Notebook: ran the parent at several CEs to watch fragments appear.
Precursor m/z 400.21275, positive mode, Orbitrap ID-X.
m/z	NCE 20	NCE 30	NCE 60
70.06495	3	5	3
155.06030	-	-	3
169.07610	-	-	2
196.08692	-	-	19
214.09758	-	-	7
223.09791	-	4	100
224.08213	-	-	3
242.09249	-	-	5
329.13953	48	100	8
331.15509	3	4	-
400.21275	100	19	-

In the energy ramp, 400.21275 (C24H26N5O+) starts as the base peak and 223.09791 (C13H11N4+) ends as it.
Adduct	[M+H]+
Fragments	329.13953 C20H17N4O+; 223.09791 C13H11N4+
Formula	C24H25N5O
Smiles	C1CCN(Cc2ccc(-n3c(C)nc4c(cnn4-c4ccc(C)cc4)c3=O)cc2)C1
Name	6-methyl-1-(4-methylphenyl)-5-[4-(1-pyrrolidinylmethyl)phenyl]-1,5-dihydro-4H-pyrazolo[3,4-d]pyrimidin-4-one
